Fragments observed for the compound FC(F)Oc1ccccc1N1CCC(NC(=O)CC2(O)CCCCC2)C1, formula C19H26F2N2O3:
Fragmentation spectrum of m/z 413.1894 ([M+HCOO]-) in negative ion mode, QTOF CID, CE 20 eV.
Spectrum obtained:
+++ (above 30% of base peak) at m/z 219.114, 269.111, 367.184.
+ (below 5%) at m/z 207.094.
Ion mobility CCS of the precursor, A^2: 193.9
